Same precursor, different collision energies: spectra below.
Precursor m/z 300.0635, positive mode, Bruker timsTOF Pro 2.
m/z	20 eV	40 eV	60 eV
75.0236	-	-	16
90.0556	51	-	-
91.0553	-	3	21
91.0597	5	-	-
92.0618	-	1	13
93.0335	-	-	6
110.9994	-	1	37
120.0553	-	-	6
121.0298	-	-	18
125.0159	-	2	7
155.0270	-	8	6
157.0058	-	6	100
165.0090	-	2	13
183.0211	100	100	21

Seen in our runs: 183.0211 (C9H8ClO2+) tops the low-energy scan, 157.0058 (C7H6ClO2+) tops the high-energy scan.
{"adduct": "[M+H]+", "fragments": "183.0211 C9H8ClO2+, 165.0090 C9H6ClO+, 157.0058 C7H6ClO2+, 121.0298 C7H5O2+, 110.9994 C6H4Cl+, 92.0618 C7H8+, 91.0553 C7H7+, 90.0556 C3H8NO2+", "formula": "C13H14ClNO5", "smiles": "CN(CC(=O)O)C(=O)Cc1cc(Cl)c2c(c1)OCCO2"}
